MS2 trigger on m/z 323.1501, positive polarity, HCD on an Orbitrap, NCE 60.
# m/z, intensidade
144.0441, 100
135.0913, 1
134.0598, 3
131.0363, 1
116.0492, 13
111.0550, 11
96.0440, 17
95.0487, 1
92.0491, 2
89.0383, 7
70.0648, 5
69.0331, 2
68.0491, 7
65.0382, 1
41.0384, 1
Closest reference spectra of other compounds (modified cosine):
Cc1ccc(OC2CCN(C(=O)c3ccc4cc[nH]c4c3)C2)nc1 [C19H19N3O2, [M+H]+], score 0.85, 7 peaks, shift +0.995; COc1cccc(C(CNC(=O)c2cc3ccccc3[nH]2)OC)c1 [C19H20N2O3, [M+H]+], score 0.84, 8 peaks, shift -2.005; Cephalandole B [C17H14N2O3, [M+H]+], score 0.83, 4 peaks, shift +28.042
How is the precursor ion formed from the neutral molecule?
[M+H]+
Which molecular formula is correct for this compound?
C18H18N4O2
Diagnostic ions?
70.0648 = pyrrolinium (proline/pyrrolidine immonium)
Structure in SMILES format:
Cc1ccc(OC2CCN(C(=O)c3cc4ccccc4[nH]3)C2)nn1
